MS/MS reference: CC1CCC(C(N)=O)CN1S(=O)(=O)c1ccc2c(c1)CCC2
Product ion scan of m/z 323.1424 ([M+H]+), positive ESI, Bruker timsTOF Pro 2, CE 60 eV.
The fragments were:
+++ over 30% | 115.055 [C9H7+]	117.070 [C9H9+]	91.055 [C7H7+]
++ 5 to 30% | 145.077
+ up to 5% | 82.066 [C5H8N+]	98.097 [C6H12N+]	96.081 [C6H10N+]	70.065 [C4H8N+]
Collision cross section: 170.7
